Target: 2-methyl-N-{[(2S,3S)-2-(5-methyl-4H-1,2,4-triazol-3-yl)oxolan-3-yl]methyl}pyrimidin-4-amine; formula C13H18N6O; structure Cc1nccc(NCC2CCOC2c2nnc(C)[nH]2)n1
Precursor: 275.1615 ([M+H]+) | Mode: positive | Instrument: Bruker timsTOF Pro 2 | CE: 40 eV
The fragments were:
over 30%: 110.072 [C5H8N3+], 122.072 [C6H8N3+], 136.088 [C7H10N3+], 166.098 [C8H12N3O+] | 5 to 30%: 83.050 [C5H7O+], 93.046 [C5H5N2+], 95.061 [C5H7N2+], 96.056 [C4H6N3+], 110.036 [C4H4N3O+], 112.051 [C4H6N3O+], 138.103 [C7H12N3+], 148.088 [C8H10N3+], 154.098 [C7H12N3O+] | up to 5%: 78.034 [C5H4N+], 80.050 [C5H6N+], 81.046 [C4H5N2+], 107.061 [C6H7N2+], 124.088 [C6H10N3+], 138.067 [C6H8N3O+], 160.088 [C9H10N3+]
Collision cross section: 165.8
